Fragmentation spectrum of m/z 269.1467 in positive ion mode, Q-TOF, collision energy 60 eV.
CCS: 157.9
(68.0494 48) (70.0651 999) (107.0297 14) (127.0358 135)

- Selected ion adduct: [M+H]+
- Candidate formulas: C9H24N4OS2 (+1.0 ppm), C14H18F2N2O (+2.6 ppm), C7H21N6O3P (-6.9 ppm), C10H25N2O2PS (+7.4 ppm); 17 CHNOPSFCl formulas within 10 ppm
- What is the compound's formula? C14H18F2N2O
- Major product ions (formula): 127.0358 C7H5F2+; 70.0651 C4H8N+; 68.0494 C4H6N+
- Predicted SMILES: O=C(NCCCc1cc(F)cc(F)c1)C1CCCN1
